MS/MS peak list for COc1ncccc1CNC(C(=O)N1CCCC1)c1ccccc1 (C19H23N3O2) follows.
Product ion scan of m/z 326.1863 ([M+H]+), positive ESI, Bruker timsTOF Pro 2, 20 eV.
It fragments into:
mass/charge: 227.1185 326.1864 122.0605 160.1127 92.0499 188.1075
Height: 100 82 70 15 8 2
annotation: [C14H15N2O+] [C19H24N3O2+] [C7H8NO+] [C11H14N+] [C6H6N+] [C12H14NO+]
